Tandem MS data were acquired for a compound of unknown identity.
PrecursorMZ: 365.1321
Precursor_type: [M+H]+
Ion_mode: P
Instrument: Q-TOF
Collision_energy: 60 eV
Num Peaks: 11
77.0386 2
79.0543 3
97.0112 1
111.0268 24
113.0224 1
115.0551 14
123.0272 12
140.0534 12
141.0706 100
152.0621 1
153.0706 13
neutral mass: 364.1245
precursor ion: C21H21N2O2S+
fragments: 153.0706 C12H9+, 141.0706 C11H9+, 140.0534 C7H10NS+, 123.0272 C7H7S+, 111.0268 C6H7S+
diagnostic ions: 77.0386 = phenyl
formula: C21H20N2O2S
rdbe: 13
smiles: O=C(Cc1cccc2ccccc12)NCC(=O)N1CCc2sccc2C1
